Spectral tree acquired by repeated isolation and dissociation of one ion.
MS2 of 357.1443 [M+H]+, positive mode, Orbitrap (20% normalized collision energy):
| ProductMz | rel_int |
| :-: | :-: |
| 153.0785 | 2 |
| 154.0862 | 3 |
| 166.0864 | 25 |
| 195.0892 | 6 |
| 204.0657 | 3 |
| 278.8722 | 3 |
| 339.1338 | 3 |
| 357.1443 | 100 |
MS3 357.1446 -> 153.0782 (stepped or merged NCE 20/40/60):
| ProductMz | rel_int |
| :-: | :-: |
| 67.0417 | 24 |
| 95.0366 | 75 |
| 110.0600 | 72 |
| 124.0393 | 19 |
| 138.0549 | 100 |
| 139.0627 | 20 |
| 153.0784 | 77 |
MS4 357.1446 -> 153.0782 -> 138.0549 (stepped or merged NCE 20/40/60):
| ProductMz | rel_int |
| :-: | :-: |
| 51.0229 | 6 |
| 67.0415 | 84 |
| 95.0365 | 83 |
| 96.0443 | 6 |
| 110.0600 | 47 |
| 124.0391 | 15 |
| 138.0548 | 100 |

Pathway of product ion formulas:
C19H21N2O5+ -(C11H10NO3)-> C8H11NO2+ -(CH3)-> C7H8NO2+
Give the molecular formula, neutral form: C19H20N2O5. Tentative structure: COc1ccc(NC(=O)COc2cccc3c2CCNC3=O)c(OC)c1.
